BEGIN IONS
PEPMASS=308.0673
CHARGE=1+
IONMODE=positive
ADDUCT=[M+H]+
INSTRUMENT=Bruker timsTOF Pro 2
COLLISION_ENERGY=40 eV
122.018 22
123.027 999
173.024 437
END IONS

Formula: C14H11F2N3OS
Fragments: 173.024 C8H7F2S+
Smiles: O=c1n(Cc2ccc(SC(F)F)cc2)nc2ccccn12
Name: 2-({4-[(difluoromethyl)sulfanyl]phenyl}methyl)-2H,3H-[1,2,4]triazolo[4,3-a]pyridin-3-one
